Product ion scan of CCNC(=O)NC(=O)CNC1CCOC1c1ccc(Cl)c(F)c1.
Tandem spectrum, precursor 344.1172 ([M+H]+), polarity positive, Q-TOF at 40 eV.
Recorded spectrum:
intense [>30%]: [143.0063 [C7H5ClF+]]
moderate [5-30%]: [156.9857 [C7H3ClFO+] / 157.0220 [C8H7ClF+] / 169.0222 [C9H7ClF+] / 171.0012 [C8H5ClFO+] / 184.0330 [C9H8ClFN+] / 198.0485 [C10H10ClFN+] / 199.0326 [C10H9ClFO+] / 210.0485 [C11H10ClFN+]]
faint [<5%]: [129.0660 [C5H9N2O2+] / 133.0454 [C9H6F+] / 134.0529 [C9H7F+] / 146.0531 [C10H7F+] / 148.0690 [C10H9F+] / 171.0376 [C9H9ClF+] / 175.0791 [C11H10FN+] / 181.0223 [C10H7ClF+] / 183.0378 [C10H9ClF+] / 200.0640 [C10H12ClFN+] / 227.0389 [C10H9ClFN2O+]]
